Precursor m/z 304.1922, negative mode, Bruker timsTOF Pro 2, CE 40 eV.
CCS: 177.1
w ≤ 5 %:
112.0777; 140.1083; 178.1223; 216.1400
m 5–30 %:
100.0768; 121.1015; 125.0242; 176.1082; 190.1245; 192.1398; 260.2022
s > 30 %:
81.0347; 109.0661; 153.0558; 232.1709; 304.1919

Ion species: [M-H]-. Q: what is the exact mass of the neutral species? 305.1991. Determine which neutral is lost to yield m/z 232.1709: C3H4O2. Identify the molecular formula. C18H27NO3. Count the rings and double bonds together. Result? 6. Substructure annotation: carboxylic acid; amide; piperidine. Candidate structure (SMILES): C1N(C(=O)CC2(CC(=O)O)CCC2)CCCC12CC=CCC2.
